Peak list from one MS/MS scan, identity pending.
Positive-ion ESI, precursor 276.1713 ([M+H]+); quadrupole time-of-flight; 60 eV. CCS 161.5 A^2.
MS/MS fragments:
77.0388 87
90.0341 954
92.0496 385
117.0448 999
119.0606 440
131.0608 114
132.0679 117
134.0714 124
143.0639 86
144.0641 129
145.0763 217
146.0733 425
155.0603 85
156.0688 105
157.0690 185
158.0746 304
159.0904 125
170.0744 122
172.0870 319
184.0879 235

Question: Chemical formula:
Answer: C15H21N3O2
Question: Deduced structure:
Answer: CC1(C)CN(c2nc(C)ccc2C#N)CC(COC)O1
